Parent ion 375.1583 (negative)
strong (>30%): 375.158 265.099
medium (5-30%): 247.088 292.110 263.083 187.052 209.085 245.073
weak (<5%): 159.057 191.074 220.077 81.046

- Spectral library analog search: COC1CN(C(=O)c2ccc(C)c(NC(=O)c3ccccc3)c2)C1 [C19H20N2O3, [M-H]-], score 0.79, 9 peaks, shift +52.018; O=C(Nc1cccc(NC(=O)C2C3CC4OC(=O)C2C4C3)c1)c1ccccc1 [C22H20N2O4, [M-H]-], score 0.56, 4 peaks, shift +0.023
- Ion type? [M-H]-
- Which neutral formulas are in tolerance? C15H23F3N6S (-0.3 ppm), C17H29FN2O2S2 (+0.3 ppm), C20H20N6O2 (+2.1 ppm), C25H22F2O (+4.5 ppm), C20H22F6 (+8.0 ppm); 95 CHNOPSFCl formulas within 10 ppm
- Based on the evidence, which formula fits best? C20H20N6O2
- Assign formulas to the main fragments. 265.099 C16H13N2O2-, 247.088 C16H11N2O-, 187.052 C10H7N2O2-
- Annotated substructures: amide; benzene ring
- Assigned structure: n1nnn(C2CC2)c1CNC(=O)c1ccc(C)c(NC(=O)c2ccccc2)c1
- Instrument: Bruker timsTOF Pro 2
- Which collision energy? stepped 20/40/60 eV
- Collision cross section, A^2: 191.9
